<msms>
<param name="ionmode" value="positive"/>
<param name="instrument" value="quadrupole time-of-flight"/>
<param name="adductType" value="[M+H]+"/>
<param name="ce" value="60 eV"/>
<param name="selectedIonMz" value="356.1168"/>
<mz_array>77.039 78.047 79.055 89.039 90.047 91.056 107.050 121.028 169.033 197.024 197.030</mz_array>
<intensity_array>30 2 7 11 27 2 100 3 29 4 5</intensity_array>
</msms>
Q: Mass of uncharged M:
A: 355.1090
Q: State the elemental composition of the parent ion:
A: C16H22NO6S+
Q: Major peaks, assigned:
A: 169.033 C8H9O2S+; 90.047 C7H6+; 89.039 C7H5+; 77.039 C6H5+
Q: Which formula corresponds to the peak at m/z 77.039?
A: C6H5+
Q: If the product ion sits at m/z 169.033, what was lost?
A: C8H13NO4
Q: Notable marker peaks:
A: 77.039 = phenyl
Q: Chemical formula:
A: C16H21NO6S
Q: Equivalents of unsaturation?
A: 7
Q: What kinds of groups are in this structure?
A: carboxylic acid; amide; sulfone; benzene ring
Q: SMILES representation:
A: Cc1ccc(S(C)(=O)=O)cc1C(=O)N(CC(=O)O)C1CCOCC1
